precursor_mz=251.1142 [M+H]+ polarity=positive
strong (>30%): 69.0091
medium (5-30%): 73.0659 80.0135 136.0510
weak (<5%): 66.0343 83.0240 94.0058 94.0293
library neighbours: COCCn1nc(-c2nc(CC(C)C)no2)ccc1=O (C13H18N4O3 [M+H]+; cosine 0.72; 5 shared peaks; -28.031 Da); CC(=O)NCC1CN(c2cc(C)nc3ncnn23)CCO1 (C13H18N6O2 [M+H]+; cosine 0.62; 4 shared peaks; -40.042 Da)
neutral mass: 250.1066
candidate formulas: C11H14N4O3 (+1.3 ppm), C9H16F2N4S (+2.2 ppm), C10H18O7 (+6.7 ppm), C9H11FN8 (-8.6 ppm); 12 CHNOPSFCl formulas within 10 ppm
formula: C11H14N4O3
smiles: Cn1nc(-c2nc(C(C)(C)OC)no2)ccc1=O
instrument: Bruker timsTOF Pro 2
collision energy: 60 eV
ccs: 165.7
